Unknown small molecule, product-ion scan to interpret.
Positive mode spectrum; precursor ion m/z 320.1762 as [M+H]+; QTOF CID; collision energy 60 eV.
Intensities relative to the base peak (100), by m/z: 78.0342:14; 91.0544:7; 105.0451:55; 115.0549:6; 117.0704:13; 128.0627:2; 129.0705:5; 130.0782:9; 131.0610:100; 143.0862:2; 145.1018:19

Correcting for [M+H]+, the parent compound comes out at 320.1762 - 1.0073 = 319.1689 Da.
Elemental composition C20H21N3O (+1.4 ppm, RDBE 12), picked from 23 formulas within 10 ppm.
How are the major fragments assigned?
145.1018 C11H13+, loss of C9H9N3O
131.0610 C8H7N2+, loss of C12H15NO
130.0782 C10H10+, loss of C10H12N3O
117.0704 C9H9+, loss of C11H13N3O
91.0544 C7H7+, loss of C13H15N3O; benzyl/tropylium
Substructures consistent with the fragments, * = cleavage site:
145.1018 *Cc1ccc2c(c1)CCCC2
131.0610 *Cc1cn2ccccc2n1
130.0782 *c1ccc2c(c1)CCCC2
Assigned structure O=C(Cc1ccc2c(c1)CCCC2)NCc1cn2ccccc2n1; molecular formula C20H21N3O.
